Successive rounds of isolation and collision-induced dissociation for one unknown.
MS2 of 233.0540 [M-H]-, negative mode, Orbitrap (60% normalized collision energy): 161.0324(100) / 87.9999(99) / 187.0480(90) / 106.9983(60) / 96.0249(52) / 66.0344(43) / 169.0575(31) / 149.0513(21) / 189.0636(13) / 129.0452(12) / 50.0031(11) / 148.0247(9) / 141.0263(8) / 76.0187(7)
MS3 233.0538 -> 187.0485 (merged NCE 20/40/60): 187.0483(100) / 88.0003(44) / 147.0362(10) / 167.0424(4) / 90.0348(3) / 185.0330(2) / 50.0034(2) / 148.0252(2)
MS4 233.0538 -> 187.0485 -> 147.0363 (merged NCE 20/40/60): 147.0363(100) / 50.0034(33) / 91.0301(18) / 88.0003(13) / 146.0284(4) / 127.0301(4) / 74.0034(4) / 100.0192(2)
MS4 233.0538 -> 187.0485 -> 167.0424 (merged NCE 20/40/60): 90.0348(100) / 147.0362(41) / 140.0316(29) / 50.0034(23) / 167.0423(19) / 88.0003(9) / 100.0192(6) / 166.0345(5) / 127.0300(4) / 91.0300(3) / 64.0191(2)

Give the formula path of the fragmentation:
C9H8F3N2O2- -(CH2O2)-> C8H6F3N2- -(F2H2)-> C8H4FN2-
C9H8F3N2O2- -(CH2O2)-> C8H6F3N2- -(FH)-> C8H5F2N2-
{"formula": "C9H9F3N2O2", "smiles": "O=C(O)c1c(C(F)(F)F)nc2n1CCCC2"}
